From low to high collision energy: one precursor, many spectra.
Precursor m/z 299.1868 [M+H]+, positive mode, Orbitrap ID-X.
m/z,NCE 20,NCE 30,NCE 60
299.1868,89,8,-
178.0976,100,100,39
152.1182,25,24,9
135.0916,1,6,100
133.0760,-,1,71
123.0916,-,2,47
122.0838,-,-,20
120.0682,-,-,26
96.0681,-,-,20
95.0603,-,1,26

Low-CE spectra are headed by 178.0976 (C9H12N3O+); high-CE spectra are headed by 135.0916 (C8H11N2+).
Formula: C17H22N4O
Smiles: C1CN(C(=O)NCCc2ccccc2)CC1c1nccn1C
